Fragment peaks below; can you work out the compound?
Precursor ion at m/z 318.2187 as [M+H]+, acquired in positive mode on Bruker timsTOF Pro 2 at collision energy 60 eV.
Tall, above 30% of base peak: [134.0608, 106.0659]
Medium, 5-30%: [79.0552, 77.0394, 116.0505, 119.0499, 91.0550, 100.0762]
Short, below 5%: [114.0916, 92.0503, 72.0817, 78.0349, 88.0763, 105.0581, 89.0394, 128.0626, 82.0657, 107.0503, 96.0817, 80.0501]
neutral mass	317.2103
fragments	134.0608 C8H8NO+, 116.0505 C8H6N+, 106.0659 C7H8N+, 79.0552 C6H7+, 77.0394 C6H5+
formula	C18H27N3O2
smiles	CN1CCOC(CN(Cc2cccc(C(N)=O)c2)CC2CC2)C1
